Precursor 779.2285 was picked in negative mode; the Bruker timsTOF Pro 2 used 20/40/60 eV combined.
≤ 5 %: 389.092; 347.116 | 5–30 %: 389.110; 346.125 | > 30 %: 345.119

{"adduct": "[2M-H]-", "neutral_mass": "390.1169", "formula": "C20H23ClN2O2S"}
